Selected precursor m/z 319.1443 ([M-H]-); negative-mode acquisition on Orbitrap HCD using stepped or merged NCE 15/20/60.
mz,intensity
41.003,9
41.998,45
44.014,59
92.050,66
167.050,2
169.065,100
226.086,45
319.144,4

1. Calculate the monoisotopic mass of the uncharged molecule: 320.1525
2. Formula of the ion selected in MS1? C20H19N2O2-
3. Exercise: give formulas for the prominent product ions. 169.065 C12H9O-, 92.050 C6H6N-, 44.014 CH2NO-
4. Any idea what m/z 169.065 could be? C12H9O-
5. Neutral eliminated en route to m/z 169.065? C8H10N2O
6. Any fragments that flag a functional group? 41.998 = cyanate
7. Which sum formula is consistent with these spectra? C20H20N2O2
8. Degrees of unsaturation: 12
9. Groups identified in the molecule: alcohol, urea, benzene ring
10. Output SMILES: O=C(NCCC(O)c1cccc2ccccc12)Nc1ccccc1
